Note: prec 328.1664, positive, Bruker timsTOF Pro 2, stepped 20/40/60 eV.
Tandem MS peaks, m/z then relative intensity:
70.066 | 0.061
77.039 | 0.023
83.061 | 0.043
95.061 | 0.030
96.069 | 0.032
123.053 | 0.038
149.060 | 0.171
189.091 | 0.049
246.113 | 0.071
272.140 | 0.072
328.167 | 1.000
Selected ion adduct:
[M+H]+
What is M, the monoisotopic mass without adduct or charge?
327.1583
What's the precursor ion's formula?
C18H22N3O3+
Peak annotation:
272.140 C15H18N3O2+, 246.113 C14H16NO3+, 149.060 C9H9O2+
What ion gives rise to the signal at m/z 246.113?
C14H16NO3+
Name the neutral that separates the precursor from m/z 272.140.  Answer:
C3H4O
Diagnostic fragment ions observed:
77.039 = phenyl, 70.066 = pyrrolinium (proline/pyrrolidine immonium)
Formula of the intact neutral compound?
C18H21N3O3
Ring/double-bond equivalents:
10
Groups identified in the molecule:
amide, benzene ring, pyrrolidine, imidazole
Q: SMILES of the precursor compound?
Cc1nccn1CC(=O)N1CCCC1c1cccc2c1OCCO2
